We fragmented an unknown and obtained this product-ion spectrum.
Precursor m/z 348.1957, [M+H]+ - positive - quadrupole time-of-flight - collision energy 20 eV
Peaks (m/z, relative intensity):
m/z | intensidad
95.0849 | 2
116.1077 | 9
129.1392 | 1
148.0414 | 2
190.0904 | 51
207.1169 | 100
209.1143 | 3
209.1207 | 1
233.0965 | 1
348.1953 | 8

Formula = C15H29N3O4S
Groups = alcohol, sulfonamide, urea, piperidine
Smiles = CCC1CN(S(C)(=O)=O)CCC1NC(=O)NC1CCC(O)CC1
